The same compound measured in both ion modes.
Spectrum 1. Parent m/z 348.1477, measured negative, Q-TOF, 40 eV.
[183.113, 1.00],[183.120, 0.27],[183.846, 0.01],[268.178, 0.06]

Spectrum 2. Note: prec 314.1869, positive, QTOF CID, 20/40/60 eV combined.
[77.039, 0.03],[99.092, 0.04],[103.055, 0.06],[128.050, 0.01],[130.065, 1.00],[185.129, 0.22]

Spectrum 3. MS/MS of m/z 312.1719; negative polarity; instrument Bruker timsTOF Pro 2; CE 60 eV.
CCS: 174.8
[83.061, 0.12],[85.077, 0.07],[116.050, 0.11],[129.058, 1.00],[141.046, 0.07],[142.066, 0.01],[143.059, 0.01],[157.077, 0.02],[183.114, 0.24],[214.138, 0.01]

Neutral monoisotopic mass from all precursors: 313.1783 from 348.1477 as [M+Cl]-; 313.1796 from 314.1869 as [M+H]+; 313.1792 from 312.1719 as [M-H]-.
Formula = C18H23N3O2
Fragments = from the [M-H]- precursor, 183.114 C9H15N2O2-, 129.058 C9H7N-, 116.050 C8H6N-, 85.077 C4H9N2-, 83.061 C4H7N2-
Smiles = O=C(O)C1(CN2CCN(Cc3cc4ccccc4[nH]3)CC2)CC1
